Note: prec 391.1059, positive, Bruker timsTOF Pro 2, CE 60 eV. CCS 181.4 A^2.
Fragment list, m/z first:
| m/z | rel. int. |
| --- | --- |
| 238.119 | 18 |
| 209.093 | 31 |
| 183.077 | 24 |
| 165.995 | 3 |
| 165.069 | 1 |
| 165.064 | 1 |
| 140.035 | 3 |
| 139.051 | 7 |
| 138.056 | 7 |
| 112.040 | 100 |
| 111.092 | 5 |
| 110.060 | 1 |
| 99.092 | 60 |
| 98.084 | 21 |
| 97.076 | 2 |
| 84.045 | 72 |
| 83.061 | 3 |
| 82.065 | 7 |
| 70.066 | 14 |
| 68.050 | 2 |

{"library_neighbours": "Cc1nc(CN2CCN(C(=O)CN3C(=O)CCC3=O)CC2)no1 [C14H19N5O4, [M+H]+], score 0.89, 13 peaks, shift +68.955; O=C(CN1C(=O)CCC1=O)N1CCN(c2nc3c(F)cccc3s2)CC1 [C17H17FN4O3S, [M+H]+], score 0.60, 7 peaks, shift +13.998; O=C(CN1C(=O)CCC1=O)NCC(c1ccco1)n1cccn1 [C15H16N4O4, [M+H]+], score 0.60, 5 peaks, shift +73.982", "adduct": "[M+H]+", "formula": "C15H17F3N4O3S", "fragments": "209.093 C10H13N2O3+; 183.077 C8H11N2O3+; 112.040 C5H6NO2+; 99.092 C5H11N2+; 84.045 C4H6NO+", "groups": "amide; imide; tertiary amine; piperazine; thiazole; trifluoromethyl", "smiles": "O=C(CN1C(=O)CCC1=O)N1CCN(Cc2nc(C(F)(F)F)cs2)CC1", "name": "1-[2-oxo-2-(4-{[4-(trifluoromethyl)-1,3-thiazol-2-yl]methyl}piperazin-1-yl)ethyl]pyrrolidine-2,5-dione"}
